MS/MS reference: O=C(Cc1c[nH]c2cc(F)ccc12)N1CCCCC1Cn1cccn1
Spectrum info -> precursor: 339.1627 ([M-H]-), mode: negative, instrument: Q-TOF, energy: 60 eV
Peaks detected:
mz:65.0142 int:6 C3HN2-; mz:65.0158 int:4; mz:67.0304 int:68 C3H3N2-; mz:94.0651 int:6 C6H8N-; mz:126.0345 int:100 C9H4N-; mz:146.0413 int:69 C9H5FN-; mz:148.0565 int:54 C9H7FN-; mz:160.0564 int:27 C10H7FN-; mz:175.0445 int:5
Collision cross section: 176.9
